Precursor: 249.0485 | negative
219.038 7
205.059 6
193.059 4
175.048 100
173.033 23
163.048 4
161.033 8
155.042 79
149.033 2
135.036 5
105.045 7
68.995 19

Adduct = [M-H]-
Neutral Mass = 250.0565
Formula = C9H9F3N2O3
Precursor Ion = C9H8F3N2O3-
Fragments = 175.048 C7H6F3N2-, 173.033 C7H4F3N2-, 155.042 C7H5F2N2-
Smiles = O=C(O)Cn1nc(C(F)(F)F)c2c1CCOC2
Instrument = Orbitrap ID-X
Collision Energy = 30% (normalized)
